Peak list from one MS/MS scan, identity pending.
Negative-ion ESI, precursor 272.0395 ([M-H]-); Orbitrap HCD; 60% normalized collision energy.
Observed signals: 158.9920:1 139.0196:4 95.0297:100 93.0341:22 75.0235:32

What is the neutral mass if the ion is [M-H]-? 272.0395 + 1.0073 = 273.0468 Da.
14 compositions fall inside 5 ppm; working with C11H12FNO4S (-1.2 ppm; RDBE 6).
Taking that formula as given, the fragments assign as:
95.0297 C6H4F-, loss of C5H7NO4S
75.0235 C6H3-, loss of C5H8FNO4S
Compound: O=C(O)C1CCCN1S(=O)(=O)c1ccccc1F; Formula: C11H12FNO4S
